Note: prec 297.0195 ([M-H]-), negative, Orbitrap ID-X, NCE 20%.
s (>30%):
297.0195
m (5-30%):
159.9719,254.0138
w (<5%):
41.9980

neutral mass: 298.0276
precursor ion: C13H11Cl2N2O2-
fragments: 254.0138 C12H10Cl2NO-, 159.9719 C6H4Cl2N-
neutral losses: CHNO (isocyanic acid) to 254.0138
diagnostic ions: 41.9980 = cyanate
formula: C13H12Cl2N2O2
rdbe: 8
groups: imide, urea, benzene ring, aryl chloride
smiles: CC1(C2CC2)NC(=O)N(c2cc(Cl)cc(Cl)c2)C1=O
